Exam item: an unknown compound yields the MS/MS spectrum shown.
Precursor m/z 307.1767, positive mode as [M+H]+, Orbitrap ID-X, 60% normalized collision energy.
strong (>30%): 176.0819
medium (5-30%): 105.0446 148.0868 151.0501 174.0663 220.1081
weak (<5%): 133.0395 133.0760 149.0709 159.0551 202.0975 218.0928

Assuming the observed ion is [M+H]+, M is 307.1767 - 1.0073 = 306.1694 Da.
Within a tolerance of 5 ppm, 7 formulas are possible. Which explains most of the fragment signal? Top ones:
C15H22N4O3 +0.8 ppm, 100%
C15H30O2S2 +2.3 ppm, 0%
C10H23ClN8O +3.6 ppm, 14%
C9H23N8O2P +4.1 ppm, 14%
Record: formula C15H22N4O3; mass accuracy +0.8 ppm; RDBE 7; chosen by fragment support.
Reading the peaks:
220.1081 C11H14N3O2+, loss of morpholine (C4H9NO)
176.0819 C9H10N3O+, loss of C6H13NO2
174.0663 C9H8N3O+, loss of C6H15NO2
149.0709 C8H9N2O+, loss of C7H14N2O2
148.0868 C8H10N3+, loss of C7H13NO3
105.0446 C6H5N2+, loss of C9H18N2O3
For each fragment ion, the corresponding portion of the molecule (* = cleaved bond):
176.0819 *Nc1ccc(N2CCOCC2)nc1*
174.0663 *Nc1ccc(N2CCOCC2)nc1*
105.0446 *Nc1ccc(*)nc1C
Everything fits Cc1nc(N2CCOCC2)ccc1NC(=O)N1CC(CO)C1, a C15H22N4O3 molecule.
